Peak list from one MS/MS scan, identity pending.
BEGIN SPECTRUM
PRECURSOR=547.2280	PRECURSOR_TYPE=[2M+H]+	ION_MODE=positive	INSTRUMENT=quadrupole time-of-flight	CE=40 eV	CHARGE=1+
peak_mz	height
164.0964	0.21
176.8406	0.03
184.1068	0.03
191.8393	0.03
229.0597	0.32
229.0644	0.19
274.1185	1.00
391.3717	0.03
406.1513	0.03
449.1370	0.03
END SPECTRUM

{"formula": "C14H15N3O3", "smiles": "Cc1cc(C(=O)Nc2cccc(C(=O)N(C)C)c2)no1"}
